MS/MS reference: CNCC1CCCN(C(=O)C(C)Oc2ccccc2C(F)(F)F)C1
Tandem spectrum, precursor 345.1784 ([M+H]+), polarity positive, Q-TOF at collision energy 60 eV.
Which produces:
strong, > 30 %: 143.031
medium, 5–30 %: 70.066 [C4H8N+], 82.066 [C5H8N+], 84.082 [C5H10N+], 91.055 [C7H7+], 95.030, 96.081 [C6H10N+], 97.089 [C6H11N+], 98.097 [C6H12N+], 110.097 [C7H12N+], 121.029, 123.025, 141.052, 147.045 [C9H7O2+], 149.041, 186.092 [C12H12NO+]
CCS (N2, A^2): 172.2
